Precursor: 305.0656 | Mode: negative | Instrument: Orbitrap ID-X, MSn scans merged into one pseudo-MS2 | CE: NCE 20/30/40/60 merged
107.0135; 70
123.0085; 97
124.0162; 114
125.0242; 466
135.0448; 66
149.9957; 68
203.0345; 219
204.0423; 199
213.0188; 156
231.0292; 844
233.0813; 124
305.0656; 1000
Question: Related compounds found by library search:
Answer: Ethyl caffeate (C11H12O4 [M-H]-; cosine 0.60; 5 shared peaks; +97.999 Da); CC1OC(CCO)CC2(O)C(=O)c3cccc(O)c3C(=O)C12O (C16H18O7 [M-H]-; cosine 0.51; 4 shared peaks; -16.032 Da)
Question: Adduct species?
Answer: [M-H]-
Question: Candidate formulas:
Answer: C13H16F2O4S (-2.8 ppm), C15H14O7 (-3.5 ppm), C11H10F4N4O2 (-3.6 ppm), C8H19O10P (+4.2 ppm); 32 CHNOPSFCl formulas within 5 ppm
Question: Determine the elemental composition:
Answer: C15H14O7
Question: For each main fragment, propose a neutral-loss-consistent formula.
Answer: 233.0813 C13H13O4-, 231.0292 C12H7O5-, 213.0188 C12H5O4-, 204.0423 C11H8O4-, 203.0345 C11H7O4-, 125.0242 C6H5O3-, 124.0162 C6H4O3-, 123.0085 C6H3O3-
Question: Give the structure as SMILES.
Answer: Oc1c(O)ccc(C(=O)Cc2ccc(C(=O)OCC)o2)c1O
Question: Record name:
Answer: Ethyl 5-)2-oxo-2-(2,3,4-trihydroxyphenyl)ethyl(furan-2-carboxylate
